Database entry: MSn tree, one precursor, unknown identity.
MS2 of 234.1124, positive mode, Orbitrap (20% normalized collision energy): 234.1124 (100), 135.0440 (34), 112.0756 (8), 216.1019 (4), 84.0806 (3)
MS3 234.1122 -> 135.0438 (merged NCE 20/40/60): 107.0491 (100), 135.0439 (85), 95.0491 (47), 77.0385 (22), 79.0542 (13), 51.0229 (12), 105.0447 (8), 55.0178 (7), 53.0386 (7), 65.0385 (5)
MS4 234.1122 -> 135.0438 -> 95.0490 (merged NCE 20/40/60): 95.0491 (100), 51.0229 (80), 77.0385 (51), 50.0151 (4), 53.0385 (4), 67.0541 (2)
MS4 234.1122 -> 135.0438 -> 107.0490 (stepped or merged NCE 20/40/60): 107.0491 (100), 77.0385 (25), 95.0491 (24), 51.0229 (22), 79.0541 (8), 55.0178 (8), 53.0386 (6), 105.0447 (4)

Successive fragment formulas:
C13H16NO3+ -(C5H9NO)-> C8H7O2+ -(C2O)-> C6H7O+
C13H16NO3+ -(C5H9NO)-> C8H7O2+ -(CO)-> C7H7O+
What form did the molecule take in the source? [M+H]+. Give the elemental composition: C13H15NO3. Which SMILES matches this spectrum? O=C(O)c1ccc(CN2CCCCC2=O)cc1. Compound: 4-[(2-oxopiperidin-1-yl)methyl]benzoic acid.
